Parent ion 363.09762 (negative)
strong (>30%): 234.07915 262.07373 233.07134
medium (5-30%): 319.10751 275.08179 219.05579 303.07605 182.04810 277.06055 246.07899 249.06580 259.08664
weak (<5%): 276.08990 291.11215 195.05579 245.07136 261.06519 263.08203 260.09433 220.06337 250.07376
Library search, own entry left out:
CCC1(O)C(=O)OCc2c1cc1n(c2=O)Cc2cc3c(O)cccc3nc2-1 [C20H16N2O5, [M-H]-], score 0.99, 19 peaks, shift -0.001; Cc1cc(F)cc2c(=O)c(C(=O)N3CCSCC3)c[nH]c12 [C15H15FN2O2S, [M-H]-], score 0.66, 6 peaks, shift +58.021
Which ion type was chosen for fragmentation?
[M-H]-
What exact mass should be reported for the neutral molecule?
364.1059
Based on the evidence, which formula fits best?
C20H16N2O5
What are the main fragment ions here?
319.10751 C19H15N2O3-, 303.07605 C18H11N2O3-, 277.06055 C16H9N2O3-, 275.08179 C17H11N2O2-, 259.08664 C17H11N2O-, 249.06580 C15H9N2O2-, 233.07134 C15H9N2O-, 219.05579 C14H7N2O-
Which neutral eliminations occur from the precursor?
CO2 (carbon dioxide) to 319.10751
Compound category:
Alkaloids and derivatives > Camptothecins
Enter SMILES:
n1c2c(cc3cc(O)ccc13)Cn1c-2cc2c(c1=O)COC(=O)C2(O)CC
Compound:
10-Hydroxycamptothecin
Reported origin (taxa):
Camptotheca acuminata
Which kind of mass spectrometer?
Orbitrap ID-X
CE:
NCE 60%
